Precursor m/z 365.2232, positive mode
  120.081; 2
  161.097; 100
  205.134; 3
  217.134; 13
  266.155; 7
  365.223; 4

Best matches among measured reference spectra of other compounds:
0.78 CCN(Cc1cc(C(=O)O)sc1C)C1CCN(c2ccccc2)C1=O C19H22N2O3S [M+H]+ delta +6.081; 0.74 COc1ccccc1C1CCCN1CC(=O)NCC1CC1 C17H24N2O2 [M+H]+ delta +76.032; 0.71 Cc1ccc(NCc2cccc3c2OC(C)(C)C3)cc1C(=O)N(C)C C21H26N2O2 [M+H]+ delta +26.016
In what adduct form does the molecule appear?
[M+H]+
Which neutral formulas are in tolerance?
C23H28N2O2 (+2.3 ppm), C18H34FO4P (-5.4 ppm), C19H34ClFO3 (-5.8 ppm), C16H25FN8O (+6.6 ppm), C21H27F3N2 (+9.0 ppm); 33 CHNOPSFCl formulas within 10 ppm
Candidate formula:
C23H28N2O2
Enter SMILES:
CC1(C)Cc2cccc(CNc3cccc(CN4CCCCC4=O)c3)c2O1
Which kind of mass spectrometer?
Bruker timsTOF Pro 2
Energy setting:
20 eV
Collision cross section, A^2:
188.5
